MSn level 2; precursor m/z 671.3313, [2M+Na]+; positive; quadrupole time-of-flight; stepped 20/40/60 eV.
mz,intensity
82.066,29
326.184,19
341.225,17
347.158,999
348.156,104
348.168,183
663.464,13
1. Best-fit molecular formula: C17H20N6O
2. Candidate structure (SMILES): CCOC1(CNc2ccc3nnc(-c4ccncc4)n3n2)CCC1
3. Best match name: N-[(1-ethoxycyclobutyl)methyl]-3-(pyridin-4-yl)-[1,2,4]triazolo[4,3-b]pyridazin-6-amine
